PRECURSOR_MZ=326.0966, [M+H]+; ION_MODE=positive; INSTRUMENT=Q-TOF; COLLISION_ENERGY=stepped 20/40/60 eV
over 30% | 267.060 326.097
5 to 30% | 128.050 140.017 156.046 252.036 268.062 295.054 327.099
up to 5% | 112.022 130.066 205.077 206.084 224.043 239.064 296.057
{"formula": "C17H15N3O2S", "smiles": "c1(=O)nc(C=Cc2ccc(C(=O)NC)cc2)[nH]c2scc(C)c12"}
